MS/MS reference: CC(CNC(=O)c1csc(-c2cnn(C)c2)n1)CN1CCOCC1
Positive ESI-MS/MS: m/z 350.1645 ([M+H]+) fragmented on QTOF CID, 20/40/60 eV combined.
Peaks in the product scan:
108.056:2 120.056:16 164.028:11[C7H6N3S+] 191.039:15[C8H7N4S+] 192.024:100[C8H6N3OS+] 210.034:3 221.050:13[C9H9N4OS+] 263.097:52[C12H15N4OS+] 350.165:81[C16H24N5O2S+]
Collision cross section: 187.3
